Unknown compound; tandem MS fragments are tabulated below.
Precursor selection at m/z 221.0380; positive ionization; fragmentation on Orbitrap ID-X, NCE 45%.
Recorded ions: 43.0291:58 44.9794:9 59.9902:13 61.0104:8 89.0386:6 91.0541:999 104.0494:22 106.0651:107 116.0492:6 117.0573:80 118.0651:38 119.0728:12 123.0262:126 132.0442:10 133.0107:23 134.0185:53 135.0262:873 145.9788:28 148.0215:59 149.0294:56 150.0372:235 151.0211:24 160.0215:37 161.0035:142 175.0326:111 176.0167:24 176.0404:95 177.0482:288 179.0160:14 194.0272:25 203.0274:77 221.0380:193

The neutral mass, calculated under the [M+H]+ assumption, is 221.0380 - 1.0073 = 220.0307 Da.
Against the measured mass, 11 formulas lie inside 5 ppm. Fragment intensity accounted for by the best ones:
C10H8N2O2S +0.3 ppm, 95%
C8H2F2N6 -0.8 ppm, 3%
C9H10ClFO3 +2.2 ppm, 29%
C8H10FO4P +3.0 ppm, 27%
C7H9FN2O3S -4.9 ppm, 37%
m/z 160.0215 fits C10H8N2O2S (as C9H6NS+) and rules out C7H9FN2O3S.
Assigned: C10H8N2O2S; ppm error +0.3; rings + double bonds 8.
Which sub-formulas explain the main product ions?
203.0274 C10H7N2OS+, loss of water (H2O)
177.0482 C9H9N2S+, loss of carbon dioxide (CO2)
176.0404 C9H8N2S+, loss of CHO2
175.0326 C9H7N2S+, loss of formic acid (or H2O + CO) (CH2O2)
160.0215 C9H6NS+, loss of CH3NO2
Portions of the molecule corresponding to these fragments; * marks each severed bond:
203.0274 *C(=O)c1ccc(-c2csc(N)n2)cc1
177.0482 *c1ccc(-c2csc(N)n2)cc1
176.0404 *c1ccc(-c2csc(N)n2)cc1
175.0326 *c1ccc(-c2csc(N)n2)cc1
The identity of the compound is Nc1nc(-c2ccc(C(=O)O)cc2)cs1, formula C10H8N2O2S.
